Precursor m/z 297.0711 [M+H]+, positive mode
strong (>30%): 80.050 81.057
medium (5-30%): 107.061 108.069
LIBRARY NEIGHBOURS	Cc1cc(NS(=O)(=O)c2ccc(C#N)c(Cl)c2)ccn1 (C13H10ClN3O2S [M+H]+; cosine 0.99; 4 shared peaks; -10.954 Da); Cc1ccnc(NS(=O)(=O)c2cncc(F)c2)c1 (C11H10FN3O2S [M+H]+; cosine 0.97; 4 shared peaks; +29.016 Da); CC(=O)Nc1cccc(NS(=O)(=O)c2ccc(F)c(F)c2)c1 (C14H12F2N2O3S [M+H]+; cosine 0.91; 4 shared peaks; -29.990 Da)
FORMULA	C13H13FN2O3S
PRECURSOR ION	C13H14FN2O3S+
FRAGMENTS	108.069 C6H8N2+, 107.061 C6H7N2+, 80.050 C5H6N+
GROUPS	methoxy; sulfonamide; benzene ring; pyridine; aryl fluoride
SMILES	COc1cc(S(=O)(=O)Nc2ccc(C)nc2)ccc1F
INSTRUMENT	Bruker timsTOF Pro 2
COLLISION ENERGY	60 eV
CCS	168.4
